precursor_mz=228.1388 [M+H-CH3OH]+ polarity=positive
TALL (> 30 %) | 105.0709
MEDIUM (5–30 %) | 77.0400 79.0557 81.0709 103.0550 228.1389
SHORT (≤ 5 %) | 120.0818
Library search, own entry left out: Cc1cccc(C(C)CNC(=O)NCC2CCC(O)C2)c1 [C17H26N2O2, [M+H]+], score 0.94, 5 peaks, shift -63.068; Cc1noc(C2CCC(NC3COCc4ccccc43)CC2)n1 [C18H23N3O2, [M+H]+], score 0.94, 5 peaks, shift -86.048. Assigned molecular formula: C16H21NO2. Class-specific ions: 77.0400 = phenyl. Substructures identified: amide; methoxy; benzene ring. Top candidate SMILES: C(C(=O)NCc1cccc(COC)c1)C1C=CCC1. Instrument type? Bruker timsTOF Pro 2. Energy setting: stepped 20/40/60 eV. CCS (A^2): 156.5.
